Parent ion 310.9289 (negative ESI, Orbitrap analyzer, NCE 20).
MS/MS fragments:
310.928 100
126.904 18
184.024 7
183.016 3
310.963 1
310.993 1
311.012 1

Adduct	[M-H]-
Precursor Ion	C8H3F3IN2-
Neutral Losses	I (an iodine radical) to 184.024, HI (hydrogen iodide) to 183.016
Diagnostic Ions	126.904 = iodide
Formula	C8H4F3IN2
Smiles	FC(F)(F)c1ccc2c(I)[nH]nc2c1
